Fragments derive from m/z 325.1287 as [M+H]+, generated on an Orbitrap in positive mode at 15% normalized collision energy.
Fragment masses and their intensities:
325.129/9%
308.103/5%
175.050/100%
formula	C17H16N4O3
rdbe	12
smiles	Cn1cc(C(=O)NCc2ccc(C(N)=O)cc2)c(-c2ccoc2)n1
